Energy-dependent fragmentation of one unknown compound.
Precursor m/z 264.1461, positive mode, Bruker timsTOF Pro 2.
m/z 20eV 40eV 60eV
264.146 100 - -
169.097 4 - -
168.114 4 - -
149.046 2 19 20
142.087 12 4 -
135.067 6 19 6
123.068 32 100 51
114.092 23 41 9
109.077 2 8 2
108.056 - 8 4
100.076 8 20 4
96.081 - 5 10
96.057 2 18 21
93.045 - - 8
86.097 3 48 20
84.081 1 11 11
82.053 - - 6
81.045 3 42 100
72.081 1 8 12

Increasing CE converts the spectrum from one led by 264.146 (C12H18N5O2+) to one led by 81.045 (C4H5N2+).
Precursor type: [M+H]+. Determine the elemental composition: C12H17N5O2. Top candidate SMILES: CC1CN(C)CC(c2nc(Cn3cccn3)no2)O1. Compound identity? (2R,6R)-2,4-dimethyl-6-{3-[(1H-pyrazol-1-yl)methyl]-1,2,4-oxadiazol-5-yl}morpholine.
